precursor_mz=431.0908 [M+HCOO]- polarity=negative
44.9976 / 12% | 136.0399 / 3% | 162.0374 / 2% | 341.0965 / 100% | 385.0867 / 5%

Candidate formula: C19H18N2O5S
Suggested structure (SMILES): CSc1ccccc1C(=O)NCC1CN(c2ccc3c(c2)OCO3)C(=O)O1
MS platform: Orbitrap ID-X
Which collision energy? 15% (normalized)
